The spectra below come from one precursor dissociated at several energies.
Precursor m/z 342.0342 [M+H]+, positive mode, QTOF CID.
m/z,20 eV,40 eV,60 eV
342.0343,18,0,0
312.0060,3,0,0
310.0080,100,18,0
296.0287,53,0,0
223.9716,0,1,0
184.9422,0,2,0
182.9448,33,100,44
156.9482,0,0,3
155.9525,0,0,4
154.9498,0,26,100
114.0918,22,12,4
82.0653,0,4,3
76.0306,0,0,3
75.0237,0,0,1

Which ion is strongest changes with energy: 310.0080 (C13H13BrNO3+) at the low end, 154.9498 (C6H4Br+) at the high end.
So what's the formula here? C14H16BrNO4. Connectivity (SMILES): COCC1(C(=O)O)CCCN1C(=O)c1cccc(Br)c1.
